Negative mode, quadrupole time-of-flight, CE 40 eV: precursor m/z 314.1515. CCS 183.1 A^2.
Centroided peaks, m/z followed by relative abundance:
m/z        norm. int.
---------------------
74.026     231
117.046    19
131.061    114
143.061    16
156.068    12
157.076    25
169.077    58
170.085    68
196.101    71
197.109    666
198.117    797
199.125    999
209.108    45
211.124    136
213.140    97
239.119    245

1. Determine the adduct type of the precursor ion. [M-H]-
2. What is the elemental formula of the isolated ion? C17H20N3O3-
3. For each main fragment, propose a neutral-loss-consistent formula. 239.119 C15H15N2O-, 199.125 C13H15N2-, 198.117 C13H14N2-, 197.109 C13H13N2-, 74.026 C2H4NO2-
4. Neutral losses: C2H5NO2 (glycine) to 239.119
5. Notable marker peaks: 74.026 = glycinate
6. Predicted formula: C17H21N3O3
7. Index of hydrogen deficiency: 9
8. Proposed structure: O=C(O)CNC(=O)Cn1c(C2CCCCC2)nc2ccccc21
